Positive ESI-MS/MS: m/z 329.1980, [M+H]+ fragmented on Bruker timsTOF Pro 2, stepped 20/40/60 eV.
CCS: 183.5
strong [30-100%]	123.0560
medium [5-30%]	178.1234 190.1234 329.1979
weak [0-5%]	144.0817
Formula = C18H24N4O2
Smiles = Cc1nn(C)cc1C(=O)NCC1OCCN(C)C1c1ccccc1
